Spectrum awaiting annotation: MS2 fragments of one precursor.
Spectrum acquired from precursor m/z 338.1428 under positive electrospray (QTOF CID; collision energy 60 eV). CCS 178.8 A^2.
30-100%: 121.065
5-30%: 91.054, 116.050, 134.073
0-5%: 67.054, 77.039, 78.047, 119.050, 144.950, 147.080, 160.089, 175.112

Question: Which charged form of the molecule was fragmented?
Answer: [M+H]+
Question: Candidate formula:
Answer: C17H23NO4S
Question: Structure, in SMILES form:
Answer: COc1ccc(C2(C(=O)NC3CCS(=O)(=O)C3)CCCC2)cc1
